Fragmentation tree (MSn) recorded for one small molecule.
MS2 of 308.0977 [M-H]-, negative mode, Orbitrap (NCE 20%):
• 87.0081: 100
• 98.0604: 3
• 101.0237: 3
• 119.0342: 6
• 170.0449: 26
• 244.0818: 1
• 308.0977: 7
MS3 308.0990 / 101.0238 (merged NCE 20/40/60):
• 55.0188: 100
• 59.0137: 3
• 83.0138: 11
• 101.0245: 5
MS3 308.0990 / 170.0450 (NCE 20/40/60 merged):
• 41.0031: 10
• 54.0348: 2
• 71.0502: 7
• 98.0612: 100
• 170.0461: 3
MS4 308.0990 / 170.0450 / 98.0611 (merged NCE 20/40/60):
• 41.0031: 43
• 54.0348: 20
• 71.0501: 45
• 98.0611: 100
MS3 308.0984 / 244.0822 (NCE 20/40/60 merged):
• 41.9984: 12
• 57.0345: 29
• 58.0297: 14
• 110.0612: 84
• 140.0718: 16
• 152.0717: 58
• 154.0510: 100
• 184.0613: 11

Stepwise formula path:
C11H18NO9-, minus C7H13NO6 gives C4H5O3-
C11H18NO9-, minus C4H10O5 gives C7H8NO4-, minus C2O3 gives C5H8NO-
C11H18NO9-, minus CH4O3 gives C10H14NO6-
{"formula": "C11H19NO9", "np_class": "Carbohydrates; Aminosugars and aminoglycosides", "name": "N-acetylneuraminic acid", "smiles": "CC(=O)NC1C(O)CC(O)(C(=O)O)OC1C(O)C(O)CO", "main_family": "Hominidae"}
